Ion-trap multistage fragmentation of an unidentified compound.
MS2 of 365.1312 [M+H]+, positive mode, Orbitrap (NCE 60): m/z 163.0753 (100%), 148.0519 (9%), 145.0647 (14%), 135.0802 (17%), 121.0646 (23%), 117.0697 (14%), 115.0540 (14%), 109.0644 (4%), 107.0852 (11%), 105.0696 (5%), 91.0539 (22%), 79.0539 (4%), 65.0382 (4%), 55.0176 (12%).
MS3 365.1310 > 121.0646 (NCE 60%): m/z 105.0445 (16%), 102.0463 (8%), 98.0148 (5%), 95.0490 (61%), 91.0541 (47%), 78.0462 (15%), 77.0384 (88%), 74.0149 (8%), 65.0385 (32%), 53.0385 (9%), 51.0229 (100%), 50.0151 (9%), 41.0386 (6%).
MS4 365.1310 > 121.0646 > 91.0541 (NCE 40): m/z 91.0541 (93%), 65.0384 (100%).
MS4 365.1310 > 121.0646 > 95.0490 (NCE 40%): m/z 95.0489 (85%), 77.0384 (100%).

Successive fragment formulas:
C18H19F2N2O4+ -(C10H10F2N2O3)-> C8H9O+ -(CH2O)-> C7H7+
C18H19F2N2O4+ -(C10H10F2N2O3)-> C8H9O+ -(C2H2)-> C6H7O+
Which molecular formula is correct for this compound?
C18H18F2N2O4
Give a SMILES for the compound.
CCc1c(C(=O)NNC(=O)C(O)c2cc(F)cc(F)c2)ccc(O)c1C
